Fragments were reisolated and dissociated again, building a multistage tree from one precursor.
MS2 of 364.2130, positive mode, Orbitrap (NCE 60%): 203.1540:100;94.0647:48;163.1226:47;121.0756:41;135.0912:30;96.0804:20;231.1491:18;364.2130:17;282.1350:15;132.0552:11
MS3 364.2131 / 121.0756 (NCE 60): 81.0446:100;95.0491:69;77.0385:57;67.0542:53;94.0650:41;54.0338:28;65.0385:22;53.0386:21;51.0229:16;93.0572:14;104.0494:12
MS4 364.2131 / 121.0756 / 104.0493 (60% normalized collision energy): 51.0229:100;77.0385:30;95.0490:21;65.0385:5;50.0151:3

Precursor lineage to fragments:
C21H26N5O+, minus C14H17N3O gives C7H9N2+, minus H3N gives C7H6N+
ADDUCT	[M+H]+
FORMULA	C21H25N5O
SMILES	O=C(Nc1ccc2[nH]ncc2c1)C1CCn2c(cnc2C2CCCCC2)C1
